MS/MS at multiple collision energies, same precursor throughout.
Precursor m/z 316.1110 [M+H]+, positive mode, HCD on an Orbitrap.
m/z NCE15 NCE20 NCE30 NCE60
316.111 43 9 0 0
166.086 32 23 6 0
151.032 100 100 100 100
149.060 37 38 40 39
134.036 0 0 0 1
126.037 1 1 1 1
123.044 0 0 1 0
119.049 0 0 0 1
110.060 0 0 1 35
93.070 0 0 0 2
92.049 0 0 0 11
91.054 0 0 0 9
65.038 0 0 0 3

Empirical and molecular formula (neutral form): C16H17N3O2S. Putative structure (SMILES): COc1c(C)cccc1C(=O)NC(=S)Nc1cccc(C)n1.
